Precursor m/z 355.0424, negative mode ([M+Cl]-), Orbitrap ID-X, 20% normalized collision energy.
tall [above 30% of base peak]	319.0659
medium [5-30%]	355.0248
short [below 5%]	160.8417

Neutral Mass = 320.0732
Precursor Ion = C17H12ClN4OS-
Fragments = 319.0659 C17H11N4OS-
Neutral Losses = ClH (hydrogen chloride) to 319.0659
Formula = C17H12N4OS
Rdbe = 14
Groups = amide; benzene ring; thiophene
Smiles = O=C(Nc1ccc2nn(-c3ccccc3)nc2c1)c1cccs1
